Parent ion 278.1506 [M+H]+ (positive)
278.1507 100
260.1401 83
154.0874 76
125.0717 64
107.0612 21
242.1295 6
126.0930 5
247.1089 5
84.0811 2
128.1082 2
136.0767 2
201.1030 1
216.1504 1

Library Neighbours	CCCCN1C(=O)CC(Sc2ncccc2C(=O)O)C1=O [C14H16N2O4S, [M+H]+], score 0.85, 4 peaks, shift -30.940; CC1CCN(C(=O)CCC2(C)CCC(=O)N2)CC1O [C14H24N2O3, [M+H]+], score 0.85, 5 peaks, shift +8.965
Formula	C14H19N3O3
Neutral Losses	H2O (water) to 260.1401
Rdbe	7
Name	N-[3-(hydroxymethyl)pyridin-2-yl]-1-methyl-2-oxoazepane-3-carboxamide
Smiles	CN1CCCCC(C(=O)Nc2ncccc2CO)C1=O
Instrument	Bruker timsTOF Pro 2
Collision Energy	20 eV
Ccs	162.7
